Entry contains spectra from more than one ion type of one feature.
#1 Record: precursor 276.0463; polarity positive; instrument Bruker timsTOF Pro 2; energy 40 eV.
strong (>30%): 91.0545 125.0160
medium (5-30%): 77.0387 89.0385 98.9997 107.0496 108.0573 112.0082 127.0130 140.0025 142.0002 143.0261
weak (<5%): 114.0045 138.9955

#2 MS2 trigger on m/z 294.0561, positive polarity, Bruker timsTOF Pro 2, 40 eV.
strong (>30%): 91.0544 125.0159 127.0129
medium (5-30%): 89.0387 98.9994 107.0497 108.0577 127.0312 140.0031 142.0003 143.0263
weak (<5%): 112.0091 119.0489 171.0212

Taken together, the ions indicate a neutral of 293.0496 from 276.0463 as [M+H-H2O]+; 293.0488 from 294.0561 as [M+H]+.
formula	C11H16ClNO4S
fragments	from the [M+H]+ precursor, 127.0312 C7H8Cl+, 125.0159 C7H6Cl+, 107.0497 C7H7O+, 91.0544 C7H7+, 89.0387 C7H5+
smiles	COc1cc(C)c(Cl)cc1S(=O)(=O)NCC(C)O
